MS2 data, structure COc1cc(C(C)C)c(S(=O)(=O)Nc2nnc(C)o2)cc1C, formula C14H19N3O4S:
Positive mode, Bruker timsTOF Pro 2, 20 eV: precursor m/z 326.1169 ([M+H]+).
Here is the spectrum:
135.081(11) 163.112(10) [C11H15O+] 166.045(3) 176.084(2) 181.069(17) [C10H13OS+]
192.061(6) 209.063(37) [C11H13O2S+] 227.074(100) [C11H15O3S+] 326.118(7) [C14H20N3O4S+]
Collision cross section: 176.9
